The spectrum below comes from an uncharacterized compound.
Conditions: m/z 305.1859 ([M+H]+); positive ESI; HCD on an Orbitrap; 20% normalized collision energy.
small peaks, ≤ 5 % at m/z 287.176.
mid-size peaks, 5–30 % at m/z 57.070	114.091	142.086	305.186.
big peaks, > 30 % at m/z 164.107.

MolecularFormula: C17H24N2O3
Please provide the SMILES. CC(C)(C)C(=O)NCC(=O)N1CCOC(c2ccccc2)C1
